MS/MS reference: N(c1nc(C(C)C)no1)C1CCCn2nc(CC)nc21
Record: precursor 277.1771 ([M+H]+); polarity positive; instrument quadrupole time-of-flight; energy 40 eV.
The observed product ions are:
193.1085[3]; 150.1032[100] = C8H12N3+; 122.0963[3]; 122.0715[2] = C6H8N3+; 95.0604[3] = C5H7N2+; 83.0607[11] = C4H7N2+; 69.0087[21] = C2HN2O+; 68.0499[19] = C4H6N+
